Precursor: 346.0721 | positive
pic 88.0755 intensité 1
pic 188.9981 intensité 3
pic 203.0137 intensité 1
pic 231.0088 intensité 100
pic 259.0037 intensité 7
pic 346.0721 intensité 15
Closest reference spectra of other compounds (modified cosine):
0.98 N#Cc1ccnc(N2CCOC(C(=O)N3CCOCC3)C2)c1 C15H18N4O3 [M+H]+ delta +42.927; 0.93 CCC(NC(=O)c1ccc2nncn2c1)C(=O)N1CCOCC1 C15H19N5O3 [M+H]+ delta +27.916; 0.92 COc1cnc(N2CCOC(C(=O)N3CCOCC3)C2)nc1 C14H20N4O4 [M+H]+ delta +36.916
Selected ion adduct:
[M+H]+
What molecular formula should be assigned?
C14H17Cl2N3O3
Annotate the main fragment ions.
259.0037 C10H9Cl2N2O2+; 231.0088 C9H9Cl2N2O+; 188.9981 C7H7Cl2N2+
Canonical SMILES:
n1cc(Cl)cc(Cl)c1N1CCOC(C(=O)N2CCOCC2)C1
Instrument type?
Orbitrap ID-X
Energy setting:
NCE 30%
